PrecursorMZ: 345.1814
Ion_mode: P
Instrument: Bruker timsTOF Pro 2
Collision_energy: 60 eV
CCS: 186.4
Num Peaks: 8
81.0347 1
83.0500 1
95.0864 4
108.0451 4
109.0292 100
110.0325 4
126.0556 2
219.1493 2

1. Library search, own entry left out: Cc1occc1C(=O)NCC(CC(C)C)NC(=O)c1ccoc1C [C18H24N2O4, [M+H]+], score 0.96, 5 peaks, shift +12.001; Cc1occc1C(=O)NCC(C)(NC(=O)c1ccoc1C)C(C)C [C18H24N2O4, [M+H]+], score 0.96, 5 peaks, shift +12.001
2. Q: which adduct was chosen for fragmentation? [M+H]+
3. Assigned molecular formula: C19H24N2O4
4. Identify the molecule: 4-methyl-N-[(1R,2S)-2-(4-methylfuran-2-amido)cycloheptyl]furan-2-carboxamide
5. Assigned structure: Cc1coc(C(=O)NC2CCCCCC2NC(=O)c2cc(C)co2)c1
